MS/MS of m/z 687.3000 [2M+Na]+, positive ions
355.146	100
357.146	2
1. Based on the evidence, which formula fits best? C18H24N2O2S
2. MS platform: Bruker timsTOF Pro 2
3. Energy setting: 20/40/60 eV combined
4. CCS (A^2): 250.3
